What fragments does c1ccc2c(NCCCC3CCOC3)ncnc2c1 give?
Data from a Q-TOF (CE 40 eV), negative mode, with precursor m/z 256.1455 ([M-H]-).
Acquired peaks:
117.0450:41
130.0526:4 "C8H6N2-"
131.0608:4 "C8H7N2-"
142.0408:31 "C8H4N3-"
144.0566:100 "C8H6N3-"
157.0648:3
226.1343:10 "C14H16N3-"
256.1458:37 "C15H18N3O-"
Ion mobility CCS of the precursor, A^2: 164.7
